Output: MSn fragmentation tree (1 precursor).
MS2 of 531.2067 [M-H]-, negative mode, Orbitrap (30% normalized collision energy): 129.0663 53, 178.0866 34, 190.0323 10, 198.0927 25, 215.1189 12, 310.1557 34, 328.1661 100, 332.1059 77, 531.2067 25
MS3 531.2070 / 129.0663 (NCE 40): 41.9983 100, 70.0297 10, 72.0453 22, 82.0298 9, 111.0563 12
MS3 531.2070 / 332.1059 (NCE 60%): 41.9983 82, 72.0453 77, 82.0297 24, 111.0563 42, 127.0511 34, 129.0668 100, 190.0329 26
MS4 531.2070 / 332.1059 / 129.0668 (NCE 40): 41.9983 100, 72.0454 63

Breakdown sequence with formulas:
C26H32FN4O5S-, minus C21H23FN2O3S gives C5H9N2O2-
formula: C26H33FN4O5S
smiles: Cc1ncsc1-c1ccc(CNC(=O)C2CC(O)CN2C(=O)C(NC(=O)C2(F)CC2)C(C)(C)C)c(O)c1
